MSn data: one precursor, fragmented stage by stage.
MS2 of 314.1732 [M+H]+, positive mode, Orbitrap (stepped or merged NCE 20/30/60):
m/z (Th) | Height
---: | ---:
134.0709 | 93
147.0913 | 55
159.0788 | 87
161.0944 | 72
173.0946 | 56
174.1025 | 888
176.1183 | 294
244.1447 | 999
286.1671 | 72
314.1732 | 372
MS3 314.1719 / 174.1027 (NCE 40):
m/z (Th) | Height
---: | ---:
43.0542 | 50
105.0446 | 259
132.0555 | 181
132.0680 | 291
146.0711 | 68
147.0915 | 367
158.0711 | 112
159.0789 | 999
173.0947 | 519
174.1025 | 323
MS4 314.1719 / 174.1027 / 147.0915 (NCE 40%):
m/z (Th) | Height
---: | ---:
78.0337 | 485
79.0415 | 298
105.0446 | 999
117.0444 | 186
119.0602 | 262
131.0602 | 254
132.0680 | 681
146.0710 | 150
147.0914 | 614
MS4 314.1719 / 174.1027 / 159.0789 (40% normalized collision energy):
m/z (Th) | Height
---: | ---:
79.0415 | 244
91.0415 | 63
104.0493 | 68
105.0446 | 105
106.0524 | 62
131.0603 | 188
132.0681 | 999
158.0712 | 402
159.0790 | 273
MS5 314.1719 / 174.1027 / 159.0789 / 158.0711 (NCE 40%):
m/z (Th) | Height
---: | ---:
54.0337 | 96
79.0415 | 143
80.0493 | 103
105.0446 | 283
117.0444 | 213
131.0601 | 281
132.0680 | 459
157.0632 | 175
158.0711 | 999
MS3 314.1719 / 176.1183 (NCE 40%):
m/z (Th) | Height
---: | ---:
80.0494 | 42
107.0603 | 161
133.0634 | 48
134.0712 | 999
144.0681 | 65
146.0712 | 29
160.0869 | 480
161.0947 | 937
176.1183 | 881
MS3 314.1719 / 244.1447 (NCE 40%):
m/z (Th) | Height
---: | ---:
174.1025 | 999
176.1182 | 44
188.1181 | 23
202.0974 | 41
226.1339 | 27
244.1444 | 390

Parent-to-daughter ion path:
C15H20N7O+, minus C5H8N4O gives C10H12N3+, minus CHN gives C9H11N2+
C15H20N7O+, minus C5H8N4O gives C10H12N3+, minus CH3 gives C9H9N3+, minus H gives C9H8N3+
C15H20N7O+, minus C5H6N4O gives C10H14N3+
C15H20N7O+, minus CH2N4 gives C14H18N3O+
1. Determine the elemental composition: C15H19N7O
2. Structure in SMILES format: CC(C)c1nc2ccc(NC(=O)CCCn3cnnn3)cc2[nH]1
